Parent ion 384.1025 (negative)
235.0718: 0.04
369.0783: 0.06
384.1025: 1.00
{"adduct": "[M-H]-", "neutral_mass": "385.1096", "formula": "C19H19N3O4S", "smiles": "c1cccc(Cc2nnc(NC(=O)c3cc(OC)c(OC)c(OC)c3)s2)c1", "name": "N-(5-benzyl-1,3,4-thiadiazol-2-yl)-3,4,5-trimethoxybenzamide", "instrument": "Orbitrap ID-X", "collision_energy": "NCE 20%"}
